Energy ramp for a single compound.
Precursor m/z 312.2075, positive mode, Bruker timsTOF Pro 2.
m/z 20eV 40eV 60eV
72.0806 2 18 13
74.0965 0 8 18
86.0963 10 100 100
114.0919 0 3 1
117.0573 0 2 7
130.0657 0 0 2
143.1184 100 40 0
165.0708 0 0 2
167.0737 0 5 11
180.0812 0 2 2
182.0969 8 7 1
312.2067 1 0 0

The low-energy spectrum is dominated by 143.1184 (C7H15N2O+), the high-energy spectrum by 86.0963 (C5H12N+).
{"adduct": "[M+H]+", "fragments": "167.0737 C12H9N+, 143.1184 C7H15N2O+, 86.0963 C5H12N+, 74.0965 C4H12N+, 72.0806 C4H10N+", "formula": "C19H25N3O", "smiles": "C1(c2c[nH]c3ccccc23)=CCN(CC(=O)N(CC)CC)CC1"}
